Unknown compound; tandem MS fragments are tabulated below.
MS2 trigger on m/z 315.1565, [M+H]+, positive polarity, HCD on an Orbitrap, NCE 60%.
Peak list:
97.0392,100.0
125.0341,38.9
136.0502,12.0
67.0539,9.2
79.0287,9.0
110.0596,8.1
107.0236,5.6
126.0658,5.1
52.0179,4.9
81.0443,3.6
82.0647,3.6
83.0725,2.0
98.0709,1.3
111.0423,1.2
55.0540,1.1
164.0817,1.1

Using [M+H]+, the arithmetic 315.1565 - 1.0073 gives 314.1492 Da for M.
20 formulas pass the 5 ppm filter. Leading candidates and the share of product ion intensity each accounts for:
C15H18N6O2 +0.3 ppm, 100%
C12H19FN6O3 -3.3 ppm, 100%
C13H23N4O3P -4.9 ppm, 100%
Fragment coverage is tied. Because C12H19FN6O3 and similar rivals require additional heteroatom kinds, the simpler C15H18N6O2 is chosen (+0.3 ppm; RDBE 10).
Observed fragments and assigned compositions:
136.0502 C6H6N3O+, loss of C9H13N3O
126.0658 C5H8N3O+, loss of C10H11N3O
110.0596 C6H8NO+, loss of C9H11N5O
107.0236 C5H3N2O+, loss of C10H16N4O
97.0392 C4H5N2O+, loss of C11H14N4O
79.0287 C4H3N2+, loss of C11H16N4O2
67.0539 C5H7+, loss of C10H12N6O2
Substructures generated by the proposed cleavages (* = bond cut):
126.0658 *Nc1nccnc1OC
110.0596 *C(=O)N1CCC(*)CC1
107.0236 *C(=O)c1cnccn1
97.0392 *Oc1nccnc1*
Everything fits 3-METHOXY-N-[1-(PYRAZINE-2-CARBONYL)PIPERIDIN-4-YL]PYRAZIN-2-AMINE, C15H18N6O2, SMILES O=C(c1cnccn1)N1CCC(Nc2nccnc2OC)CC1.
